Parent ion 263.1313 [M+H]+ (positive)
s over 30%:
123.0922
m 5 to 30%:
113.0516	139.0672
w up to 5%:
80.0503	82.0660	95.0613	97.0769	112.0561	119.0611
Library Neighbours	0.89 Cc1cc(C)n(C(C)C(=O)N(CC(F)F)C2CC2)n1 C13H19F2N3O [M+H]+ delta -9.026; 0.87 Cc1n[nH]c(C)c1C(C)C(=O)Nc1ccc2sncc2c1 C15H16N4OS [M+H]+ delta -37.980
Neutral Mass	262.1230
Formula	C13H15FN4O
Precursor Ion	C13H16FN4O+
Smiles	Cc1cc(C)n(C(C)C(=O)Nc2ccncc2F)n1
Name	2-(3,5-dimethyl-1H-pyrazol-1-yl)-N-(3-fluoropyridin-4-yl)propanamide
Instrument	Bruker timsTOF Pro 2
Collision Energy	40 eV
